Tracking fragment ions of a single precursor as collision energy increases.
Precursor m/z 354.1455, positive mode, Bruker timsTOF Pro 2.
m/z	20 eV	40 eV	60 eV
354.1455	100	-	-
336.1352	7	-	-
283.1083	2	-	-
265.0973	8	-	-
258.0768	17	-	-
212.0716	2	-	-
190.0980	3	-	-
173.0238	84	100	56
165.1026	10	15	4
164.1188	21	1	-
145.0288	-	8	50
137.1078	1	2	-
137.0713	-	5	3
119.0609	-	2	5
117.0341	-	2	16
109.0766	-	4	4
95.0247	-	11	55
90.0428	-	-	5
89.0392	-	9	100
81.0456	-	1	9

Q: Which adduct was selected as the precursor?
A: [M+H]+
Q: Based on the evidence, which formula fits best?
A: C19H19N3O4
Q: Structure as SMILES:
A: CCn1nccc1C1OCCC1NC(=O)c1coc(=O)c2ccccc12
